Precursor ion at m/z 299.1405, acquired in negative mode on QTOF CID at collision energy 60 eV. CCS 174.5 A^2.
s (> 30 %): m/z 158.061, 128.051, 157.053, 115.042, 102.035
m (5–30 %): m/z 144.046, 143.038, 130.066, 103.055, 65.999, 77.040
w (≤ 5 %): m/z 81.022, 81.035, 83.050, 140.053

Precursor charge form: [M-H]-
What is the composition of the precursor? C17H19N2O3-
The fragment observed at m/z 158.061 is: C10H8NO-
Product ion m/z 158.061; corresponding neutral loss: C7H11NO2
Formula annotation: C17H20N2O3
How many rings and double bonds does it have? 9
Functional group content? amide; alcohol; benzene ring; pyridine
Proposed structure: Cn1c(C(=O)NCC2(O)CCCC2)cc(=O)c2ccccc21
